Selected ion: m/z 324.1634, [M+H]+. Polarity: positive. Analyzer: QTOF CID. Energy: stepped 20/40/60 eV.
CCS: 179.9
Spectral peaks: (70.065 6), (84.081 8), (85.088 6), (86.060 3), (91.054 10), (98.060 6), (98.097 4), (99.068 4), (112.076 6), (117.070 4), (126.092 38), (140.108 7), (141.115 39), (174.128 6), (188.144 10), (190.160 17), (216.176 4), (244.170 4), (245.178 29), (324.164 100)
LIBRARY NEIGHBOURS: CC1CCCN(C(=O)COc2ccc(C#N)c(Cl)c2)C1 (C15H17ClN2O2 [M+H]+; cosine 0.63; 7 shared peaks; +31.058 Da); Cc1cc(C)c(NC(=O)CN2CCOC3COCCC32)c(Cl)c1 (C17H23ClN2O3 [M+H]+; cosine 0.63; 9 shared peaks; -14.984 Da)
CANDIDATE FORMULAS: C14H26FNO4S (-1.7 ppm), C17H25NO3S (+1.9 ppm), C10H19F6N5 (+5.1 ppm), C16H28Cl2FN (-6.7 ppm), C15H24F3NOS (+9.4 ppm); 28 CHNOPSFCl formulas within 10 ppm
FORMULA: C17H25NO3S
FRAGMENTS: 245.178 C16H23NO+; 190.160 C13H20N+; 188.144 C13H18N+; 141.115 C8H15NO+; 140.108 C8H14NO+; 126.092 C7H12NO+; 91.054 C7H7+; 84.081 C5H10N+
DIAGNOSTIC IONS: 91.054 = benzyl/tropylium; 84.081 = tetrahydropyridinium (piperidine type)
SMILES: CC(C(=O)N1CCC(CCc2ccccc2)CC1)S(C)(=O)=O
